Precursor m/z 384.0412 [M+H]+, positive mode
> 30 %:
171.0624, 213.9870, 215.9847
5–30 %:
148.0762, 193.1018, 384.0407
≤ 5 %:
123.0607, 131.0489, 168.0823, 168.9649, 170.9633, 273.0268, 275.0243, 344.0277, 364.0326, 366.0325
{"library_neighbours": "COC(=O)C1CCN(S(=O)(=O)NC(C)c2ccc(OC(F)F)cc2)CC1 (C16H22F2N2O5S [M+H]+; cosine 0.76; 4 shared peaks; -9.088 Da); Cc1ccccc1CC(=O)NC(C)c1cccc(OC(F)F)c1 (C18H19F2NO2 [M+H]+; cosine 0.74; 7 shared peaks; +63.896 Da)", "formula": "C17H16BrF2NO2", "smiles": "CC(NC(=O)Cc1ccc(Br)cc1)c1cccc(OC(F)F)c1", "instrument": "Bruker timsTOF Pro 2", "collision_energy": "20 eV", "ccs": "179.8"}
